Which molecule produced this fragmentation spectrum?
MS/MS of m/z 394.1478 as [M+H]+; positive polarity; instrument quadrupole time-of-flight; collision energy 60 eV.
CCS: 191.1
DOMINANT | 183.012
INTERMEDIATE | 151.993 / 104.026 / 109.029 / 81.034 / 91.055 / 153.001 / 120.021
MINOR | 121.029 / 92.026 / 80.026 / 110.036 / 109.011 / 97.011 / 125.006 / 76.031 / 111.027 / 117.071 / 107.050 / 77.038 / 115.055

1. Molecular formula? C23H23NO3S
2. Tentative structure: CS(=O)(=O)c1ccccc1C(=O)NCCC(c1ccccc1)c1ccccc1
